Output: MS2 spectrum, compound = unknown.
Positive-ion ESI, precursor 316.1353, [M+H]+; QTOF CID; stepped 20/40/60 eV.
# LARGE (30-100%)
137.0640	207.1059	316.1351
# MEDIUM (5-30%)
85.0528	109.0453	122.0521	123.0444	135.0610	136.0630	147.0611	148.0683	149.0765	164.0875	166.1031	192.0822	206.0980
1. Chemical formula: C18H18FNO3
2. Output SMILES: c1ccc(O)c(OCC(=O)N2CCC(c3ccc(F)cc3)C2)c1
